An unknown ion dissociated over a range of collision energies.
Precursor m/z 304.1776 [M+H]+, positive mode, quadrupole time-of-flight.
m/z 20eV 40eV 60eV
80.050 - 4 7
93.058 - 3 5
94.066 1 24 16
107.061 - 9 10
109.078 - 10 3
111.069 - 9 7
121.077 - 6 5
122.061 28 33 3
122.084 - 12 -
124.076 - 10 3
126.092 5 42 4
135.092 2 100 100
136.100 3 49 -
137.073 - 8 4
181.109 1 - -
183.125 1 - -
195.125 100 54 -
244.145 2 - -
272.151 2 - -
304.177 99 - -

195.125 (C9H15N4O+) dominates at low energy and 135.092 (C8H11N2+) at high energy.
1. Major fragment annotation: 195.125 C9H15N4O+, 136.100 C8H12N2+, 135.092 C8H11N2+, 122.084 C7H10N2+, 122.061 C7H8NO+, 109.078 C6H9N2+, 94.066 C6H8N+
2. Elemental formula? C15H21N5O2
3. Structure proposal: COC1CN(Cc2ncc(C3CC3)o2)CC1c1cn(C)nn1
4. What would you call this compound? 4-[(3S,4S)-1-[(5-cyclopropyl-1,3-oxazol-2-yl)methyl]-4-methoxypyrrolidin-3-yl]-1-methyl-1H-1,2,3-triazole
